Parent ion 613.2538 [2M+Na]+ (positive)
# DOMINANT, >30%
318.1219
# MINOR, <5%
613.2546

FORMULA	C17H17N3O2
RDBE	11
INSTRUMENT	Bruker timsTOF Pro 2
COLLISION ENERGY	20 eV
CCS	239.1
